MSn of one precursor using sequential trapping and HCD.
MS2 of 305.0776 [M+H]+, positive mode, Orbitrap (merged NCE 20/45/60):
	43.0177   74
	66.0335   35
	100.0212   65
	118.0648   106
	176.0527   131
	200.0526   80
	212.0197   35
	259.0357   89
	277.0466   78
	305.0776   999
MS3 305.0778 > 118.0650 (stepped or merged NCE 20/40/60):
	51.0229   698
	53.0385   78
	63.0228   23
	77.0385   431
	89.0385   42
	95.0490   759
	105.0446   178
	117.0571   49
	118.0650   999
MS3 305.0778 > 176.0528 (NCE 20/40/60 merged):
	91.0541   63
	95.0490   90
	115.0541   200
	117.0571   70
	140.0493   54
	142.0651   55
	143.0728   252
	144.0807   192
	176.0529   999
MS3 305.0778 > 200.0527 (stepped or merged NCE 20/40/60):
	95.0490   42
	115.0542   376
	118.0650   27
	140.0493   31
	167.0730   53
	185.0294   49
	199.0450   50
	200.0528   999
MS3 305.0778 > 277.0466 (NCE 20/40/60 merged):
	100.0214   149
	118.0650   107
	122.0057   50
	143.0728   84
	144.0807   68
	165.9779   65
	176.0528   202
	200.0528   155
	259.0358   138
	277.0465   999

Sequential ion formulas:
C15H17N2OS2+ -(C2H4)-> C13H13N2OS2+
- Composition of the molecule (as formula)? C15H16N2OS2
- Which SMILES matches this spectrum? CCSc1nc(=S)n(-c2ccccc2)c(C)c1C(C)=O
